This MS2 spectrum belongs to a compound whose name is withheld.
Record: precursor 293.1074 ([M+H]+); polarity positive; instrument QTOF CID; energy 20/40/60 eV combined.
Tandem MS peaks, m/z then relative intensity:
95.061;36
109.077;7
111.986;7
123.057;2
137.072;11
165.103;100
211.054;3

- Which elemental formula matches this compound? C13H16N4O2S
- Structure, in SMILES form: Cn1cc(C2OCCCC2NC(=O)c2cscn2)cn1
